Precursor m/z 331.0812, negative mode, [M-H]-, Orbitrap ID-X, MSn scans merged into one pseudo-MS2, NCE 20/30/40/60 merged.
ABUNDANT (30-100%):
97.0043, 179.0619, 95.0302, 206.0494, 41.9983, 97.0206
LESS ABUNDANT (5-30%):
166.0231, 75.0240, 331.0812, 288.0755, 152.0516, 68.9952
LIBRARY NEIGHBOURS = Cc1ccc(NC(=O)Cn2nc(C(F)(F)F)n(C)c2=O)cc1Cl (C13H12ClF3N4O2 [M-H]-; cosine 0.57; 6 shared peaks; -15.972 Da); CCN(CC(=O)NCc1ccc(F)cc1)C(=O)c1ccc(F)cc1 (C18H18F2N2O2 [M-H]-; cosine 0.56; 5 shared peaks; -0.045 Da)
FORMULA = C13H12F4N4O2
FRAGMENTS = 166.0231 C4H3F3N3O-, 95.0302 C6H4F-, 41.9983 CNO-
DIAGNOSTIC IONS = 41.9983 = cyanate
SMILES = Cn1c(C(F)(F)F)nn(CC(=O)NCc2ccc(F)cc2)c1=O
